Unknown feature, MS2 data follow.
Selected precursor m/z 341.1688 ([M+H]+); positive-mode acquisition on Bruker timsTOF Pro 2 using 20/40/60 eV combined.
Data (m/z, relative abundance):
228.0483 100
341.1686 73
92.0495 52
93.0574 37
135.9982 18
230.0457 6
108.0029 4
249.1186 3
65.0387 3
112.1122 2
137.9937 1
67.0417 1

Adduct [M+H]+ -> M = 341.1688 - 1.0073 = 340.1615 Da
45 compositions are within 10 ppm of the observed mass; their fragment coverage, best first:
C20H24N2OS +1.7 ppm, 97%
C10H22F2N8OS +2.9 ppm, 97%
C17H22F2N2O3 +4.9 ppm, 89%
C13H21FN8S +6.3 ppm, 89%
C12H20N8O4 +2.3 ppm, 88%
Fragment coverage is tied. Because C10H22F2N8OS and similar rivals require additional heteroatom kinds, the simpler C20H24N2OS is chosen (+1.7 ppm; RDBE 10).
Fragment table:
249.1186 C14H19NOS+, loss of C6H6N
228.0483 C13H10NOS+, loss of C7H15N
135.9982 C7H4OS+, loss of C13H21N2
108.0029 C6H4S+, loss of C14H21N2O
93.0574 C6H7N+, loss of C14H18NOS
92.0495 C6H6N+, loss of C14H19NOS
The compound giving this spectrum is 4-methyl-1-(4-{[(pyridin-3-yl)methyl]sulfanyl}benzoyl)azepane, C20H24N2OS, SMILES CC1CCCN(C(=O)c2ccc(SCc3cccnc3)cc2)CC1.
